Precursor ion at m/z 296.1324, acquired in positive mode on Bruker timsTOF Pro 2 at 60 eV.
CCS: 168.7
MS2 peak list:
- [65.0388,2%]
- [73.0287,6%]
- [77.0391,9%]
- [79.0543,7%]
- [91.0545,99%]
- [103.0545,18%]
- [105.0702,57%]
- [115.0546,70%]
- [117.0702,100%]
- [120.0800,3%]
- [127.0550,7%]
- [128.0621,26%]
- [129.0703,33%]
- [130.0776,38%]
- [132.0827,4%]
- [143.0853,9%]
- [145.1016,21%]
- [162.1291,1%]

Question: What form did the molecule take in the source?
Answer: [M+H]+
Question: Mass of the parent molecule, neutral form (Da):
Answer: 295.1242
Question: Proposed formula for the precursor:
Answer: C15H22NO3S+
Question: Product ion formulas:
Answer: 130.0776 C10H10+, 117.0702 C9H9+, 115.0546 C9H7+, 105.0702 C8H9+, 91.0545 C7H7+
Question: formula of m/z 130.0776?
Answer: C10H10+
Question: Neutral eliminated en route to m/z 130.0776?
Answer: C5H12NO3S
Question: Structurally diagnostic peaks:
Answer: 91.0545 = benzyl/tropylium, 77.0391 = phenyl
Question: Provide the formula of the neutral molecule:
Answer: C15H21NO3S
Question: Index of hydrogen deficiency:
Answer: 6
Question: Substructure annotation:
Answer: amide; benzene ring
Question: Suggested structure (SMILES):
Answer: CCC1c2ccccc2CCN1C(=O)CCS(C)(=O)=O
